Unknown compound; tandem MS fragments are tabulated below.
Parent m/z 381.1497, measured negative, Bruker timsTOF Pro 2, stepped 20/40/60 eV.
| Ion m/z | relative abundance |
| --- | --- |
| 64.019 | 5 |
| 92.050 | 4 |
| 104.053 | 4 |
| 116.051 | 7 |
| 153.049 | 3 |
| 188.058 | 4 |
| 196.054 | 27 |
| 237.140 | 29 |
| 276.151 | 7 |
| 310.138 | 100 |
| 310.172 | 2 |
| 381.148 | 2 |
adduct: [M-H]-
formula: C19H22N6OS
smiles: CC(C)(NC(=O)NC(c1nccs1)C1CC1)c1cn(-c2ccccc2)nn1
